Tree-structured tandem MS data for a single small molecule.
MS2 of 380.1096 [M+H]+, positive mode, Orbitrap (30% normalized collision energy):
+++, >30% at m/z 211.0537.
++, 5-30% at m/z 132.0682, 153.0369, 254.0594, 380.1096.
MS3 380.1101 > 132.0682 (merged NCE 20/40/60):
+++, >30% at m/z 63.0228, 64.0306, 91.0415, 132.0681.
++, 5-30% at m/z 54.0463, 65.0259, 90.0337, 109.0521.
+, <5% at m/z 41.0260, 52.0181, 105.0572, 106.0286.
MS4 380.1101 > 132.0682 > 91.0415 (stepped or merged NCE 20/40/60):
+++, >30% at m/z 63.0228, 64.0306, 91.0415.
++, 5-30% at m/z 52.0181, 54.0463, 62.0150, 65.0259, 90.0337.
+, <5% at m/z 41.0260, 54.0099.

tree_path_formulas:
C17H22N3O3S2+ -(C9H14NO3S2)-> C8H8N2+ -(C2H3N)-> C6H5N+
{"formula": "C17H21N3O3S2", "smiles": "CCCc1cc(C(=O)NN=C(C)c2ccc(NS(C)(=O)=O)cc2)cs1"}
